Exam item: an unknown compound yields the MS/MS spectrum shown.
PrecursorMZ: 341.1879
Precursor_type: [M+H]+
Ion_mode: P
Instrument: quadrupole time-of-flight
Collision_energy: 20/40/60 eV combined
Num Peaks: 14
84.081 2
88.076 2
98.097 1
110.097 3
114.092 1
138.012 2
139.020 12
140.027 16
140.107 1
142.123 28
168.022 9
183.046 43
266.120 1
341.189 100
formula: C17H25FN2O4
smiles: COCCN1CCC(NC(=O)c2c(F)ccc(OC)c2OC)CC1
